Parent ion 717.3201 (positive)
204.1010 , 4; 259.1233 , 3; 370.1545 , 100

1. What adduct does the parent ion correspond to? [2M+Na]+
2. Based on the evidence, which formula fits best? C18H22FN3O3
3. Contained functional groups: amide, benzene ring, piperidine, aryl fluoride
4. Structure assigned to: 1-(3-{3-[(3-fluorophenoxy)methyl]-1,2,4-oxadiazol-5-yl}piperidin-1-yl)butan-1-one
5. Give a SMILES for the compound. CCCC(=O)N1CCCC(c2nc(COc3cccc(F)c3)no2)C1
6. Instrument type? Bruker timsTOF Pro 2
7. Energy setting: 60 eV
8. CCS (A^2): 248.0
